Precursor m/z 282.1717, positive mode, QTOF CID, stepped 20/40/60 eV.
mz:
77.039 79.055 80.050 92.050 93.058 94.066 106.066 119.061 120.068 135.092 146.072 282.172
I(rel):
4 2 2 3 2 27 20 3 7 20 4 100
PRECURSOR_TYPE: [M+H]+
Which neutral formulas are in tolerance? C16H19N5 (+1.3 ppm), C13H20FN5O (-2.7 ppm), C8H23N7O2S (+3.7 ppm), C10H21F2N5O2 (-6.8 ppm); 14 CHNOPSFCl formulas within 10 ppm
What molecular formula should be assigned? C16H19N5
Which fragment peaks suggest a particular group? 77.039 = phenyl
Which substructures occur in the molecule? benzene ring, pyridine, imidazole
Structure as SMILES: c1ccc2c(c1)nc(NCc1cccc(N(C)C)n1)n2C
